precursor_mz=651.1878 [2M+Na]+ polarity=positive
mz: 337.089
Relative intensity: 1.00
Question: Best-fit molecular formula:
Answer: C13H13F3N4O2
Question: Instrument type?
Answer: Bruker timsTOF Pro 2
Question: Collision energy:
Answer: 20 eV
Question: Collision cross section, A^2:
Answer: 254.6
